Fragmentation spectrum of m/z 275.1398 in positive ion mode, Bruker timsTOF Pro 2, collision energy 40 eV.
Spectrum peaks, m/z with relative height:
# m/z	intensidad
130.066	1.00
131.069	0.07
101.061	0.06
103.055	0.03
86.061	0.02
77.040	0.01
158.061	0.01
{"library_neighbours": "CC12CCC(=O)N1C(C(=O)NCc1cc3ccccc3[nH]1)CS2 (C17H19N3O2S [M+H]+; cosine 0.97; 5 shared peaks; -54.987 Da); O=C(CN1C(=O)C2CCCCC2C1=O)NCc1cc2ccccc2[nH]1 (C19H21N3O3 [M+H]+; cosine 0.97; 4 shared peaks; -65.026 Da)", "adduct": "[M+H]+", "formula": "C15H18N2O3", "fragments": "130.066 C9H8N+, 101.061 C5H9O2+", "diagnostic_ions": "130.066 = indolylmethyl (quinolinium)", "smiles": "COC(=O)CCCNC(=O)Cc1c[nH]c2ccccc12"}
